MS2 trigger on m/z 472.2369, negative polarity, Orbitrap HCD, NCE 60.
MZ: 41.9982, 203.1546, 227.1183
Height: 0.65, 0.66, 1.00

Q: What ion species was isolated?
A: [M+Cl]-
Q: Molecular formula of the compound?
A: C26H35N3O3
Q: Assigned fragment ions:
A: 227.1183 C14H15N2O-, 203.1546 C13H19N2-, 41.9982 CNO-
Q: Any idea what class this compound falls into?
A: Benzene and substituted derivatives / N-phenylureas
Q: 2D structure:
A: Cc1ccc(NC(=O)Nc2cc(C3CC3C(=O)O)ccc2N(CC(C)C)CC(C)C)cc1
Q: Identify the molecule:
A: IDO-IN-4
